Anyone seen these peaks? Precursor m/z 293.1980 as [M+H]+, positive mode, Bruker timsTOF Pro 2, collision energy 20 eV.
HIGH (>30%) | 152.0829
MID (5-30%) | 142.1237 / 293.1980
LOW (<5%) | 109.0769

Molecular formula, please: C15H24N4O2
Annotate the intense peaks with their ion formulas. 152.0829 C7H10N3O+; 142.1237 C8H16NO+; 109.0769 C6H9N2+
Compound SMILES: CCn1ccnc1CNC(=O)N1CC(C)(C)C2COCC21
